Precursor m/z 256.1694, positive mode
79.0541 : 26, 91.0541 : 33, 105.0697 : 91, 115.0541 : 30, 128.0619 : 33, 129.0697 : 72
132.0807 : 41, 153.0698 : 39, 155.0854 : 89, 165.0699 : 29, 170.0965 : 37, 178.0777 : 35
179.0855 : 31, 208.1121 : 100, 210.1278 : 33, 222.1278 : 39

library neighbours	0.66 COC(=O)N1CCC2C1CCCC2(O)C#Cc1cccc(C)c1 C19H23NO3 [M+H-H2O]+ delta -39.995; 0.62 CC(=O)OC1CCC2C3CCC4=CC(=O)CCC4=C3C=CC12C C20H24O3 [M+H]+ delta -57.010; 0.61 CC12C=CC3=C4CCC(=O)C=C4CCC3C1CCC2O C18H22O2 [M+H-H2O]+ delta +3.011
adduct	[M+H]+
neutral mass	255.1623
formula	C17H21NO
precursor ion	C17H22NO+
fragments	208.1121 C15H14N+, 155.0854 C12H11+, 132.0807 C9H10N+, 129.0697 C10H9+, 105.0697 C8H9+
smiles	Cc1cccc(C#CC2(O)CCCC3NCCC32)c1
name	UNII-3I7Q54OZV9
instrument	Orbitrap ID-X
collision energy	NCE 60%
